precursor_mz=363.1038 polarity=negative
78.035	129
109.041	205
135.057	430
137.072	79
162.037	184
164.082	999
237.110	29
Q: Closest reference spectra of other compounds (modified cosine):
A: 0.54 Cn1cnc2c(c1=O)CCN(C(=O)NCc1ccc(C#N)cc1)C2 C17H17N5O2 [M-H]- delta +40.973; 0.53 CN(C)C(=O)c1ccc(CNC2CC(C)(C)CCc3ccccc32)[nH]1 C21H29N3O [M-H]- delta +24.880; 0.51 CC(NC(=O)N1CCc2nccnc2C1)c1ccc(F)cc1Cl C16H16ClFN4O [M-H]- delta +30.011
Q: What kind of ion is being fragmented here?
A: [M-H]-
Q: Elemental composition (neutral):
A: C17H18ClFN4O2
Q: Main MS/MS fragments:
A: 164.082 C8H10N3O-; 135.057 C7H7N2O-; 109.041 C5H5N2O-
Q: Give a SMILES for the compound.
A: CC(NC(=O)N1CCc2c(ncn(C)c2=O)C1)c1ccc(F)cc1Cl
Q: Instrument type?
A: Bruker timsTOF Pro 2
Q: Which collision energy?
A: stepped 20/40/60 eV
Q: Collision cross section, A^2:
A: 189.1
